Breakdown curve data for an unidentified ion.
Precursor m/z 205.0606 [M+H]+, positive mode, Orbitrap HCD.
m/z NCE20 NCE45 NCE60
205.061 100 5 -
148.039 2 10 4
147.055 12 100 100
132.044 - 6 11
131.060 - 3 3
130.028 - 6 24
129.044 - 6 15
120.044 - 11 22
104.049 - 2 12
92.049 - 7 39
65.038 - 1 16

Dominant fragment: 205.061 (C10H9N2O3+) at low energy, 147.055 (C8H7N2O+) at high energy.
{"fragments": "147.055 C8H7N2O+; 130.028 C8H4NO+; 129.044 C8H5N2+", "formula": "C10H8N2O3", "class": "Organoheterocyclic compounds / Diazanaphthalenes", "smiles": "O=C(O)Cn1cnc2ccccc2c1=O"}
